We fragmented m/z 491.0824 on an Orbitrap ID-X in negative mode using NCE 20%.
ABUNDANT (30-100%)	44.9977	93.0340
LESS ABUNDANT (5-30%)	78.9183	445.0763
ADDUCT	[M+HCOO]-
FORMULA	C21H23BrN2O4
FRAGMENTS	445.0763 C21H22BrN2O4-, 93.0340 C6H5O-, 78.9183 Br-, 44.9977 CHO2-
SMILES	COc1ccc(Br)c(C(=O)NCC2CCN(C(=O)Oc3ccccc3)CC2)c1
